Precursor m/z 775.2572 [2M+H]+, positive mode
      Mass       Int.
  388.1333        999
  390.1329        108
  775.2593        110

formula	C19H21N3O4S
precursor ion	C38H43N6O8S2+
instrument	Bruker timsTOF Pro 2
collision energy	20 eV
ccs	263.4
